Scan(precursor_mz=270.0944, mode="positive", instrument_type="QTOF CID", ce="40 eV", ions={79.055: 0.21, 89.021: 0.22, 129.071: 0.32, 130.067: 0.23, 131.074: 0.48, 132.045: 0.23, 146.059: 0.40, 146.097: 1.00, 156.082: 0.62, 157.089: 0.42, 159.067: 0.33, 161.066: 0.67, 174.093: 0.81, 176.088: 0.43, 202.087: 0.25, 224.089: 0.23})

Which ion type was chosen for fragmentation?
[M+H]+
Top-ranked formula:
C13H13F2NO3
What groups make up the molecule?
carboxylic acid; amide; benzene ring
Which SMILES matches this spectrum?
CC1(C(=O)Nc2cccc(CC(=O)O)c2)CC1(F)F
